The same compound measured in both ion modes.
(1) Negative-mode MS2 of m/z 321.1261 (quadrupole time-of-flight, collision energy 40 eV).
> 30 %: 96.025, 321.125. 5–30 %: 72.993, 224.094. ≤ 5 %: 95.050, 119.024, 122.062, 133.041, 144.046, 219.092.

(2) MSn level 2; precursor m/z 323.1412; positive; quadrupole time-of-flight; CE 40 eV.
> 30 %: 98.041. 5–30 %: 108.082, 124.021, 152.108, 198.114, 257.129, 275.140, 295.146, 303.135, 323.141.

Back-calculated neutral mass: 322.1334 from 321.1261 as [M-H]-, 322.1339 from 323.1412 as [M+H]+.
Which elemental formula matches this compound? C16H19FN2O4. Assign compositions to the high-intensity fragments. from the [M-H]- precursor, 224.094 C11H14NO4-, 119.024 C6H3N2O-, 96.025 C5H3FN-, 95.050 C6H7O-, 72.993 C2HO3-. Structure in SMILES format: C1CN(C(=O)c2ccncc2F)CCC1C1CCC(C(=O)O)O1.
